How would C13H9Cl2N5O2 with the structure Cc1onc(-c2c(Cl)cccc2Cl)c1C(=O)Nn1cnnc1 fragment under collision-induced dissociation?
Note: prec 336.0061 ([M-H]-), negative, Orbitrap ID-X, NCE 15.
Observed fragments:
336.0050[85](C13H8Cl2N5O2-) 300.0284[100](C13H7ClN5O2-) 237.0406[3] 236.0467[4] 232.0034[22] 230.9957[34](C11H4ClN2O2-) 191.0008[10] 68.0248[33](C2H2N3-)
